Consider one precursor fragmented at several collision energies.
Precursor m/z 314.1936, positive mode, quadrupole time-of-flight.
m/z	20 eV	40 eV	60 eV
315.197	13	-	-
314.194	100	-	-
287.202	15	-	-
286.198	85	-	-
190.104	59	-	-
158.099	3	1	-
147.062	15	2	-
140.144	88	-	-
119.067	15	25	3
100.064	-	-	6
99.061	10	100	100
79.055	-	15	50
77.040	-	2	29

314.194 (C17H26F2NO2+) dominates at low energy and 99.061 (C6H8F+) at high energy.
1. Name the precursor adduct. [M+H-NH3]+
2. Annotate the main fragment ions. 286.198 C16H26F2NO+; 190.104 C9H14F2NO+; 147.062 C7H9F2O+; 140.144 C9H18N+; 119.067 C6H9F2+; 99.061 C6H8F+
3. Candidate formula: C17H28F2N2O2
4. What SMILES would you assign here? NC(=O)CN(CCC1CCCCC1)C(=O)C1CCCC(F)(F)C1
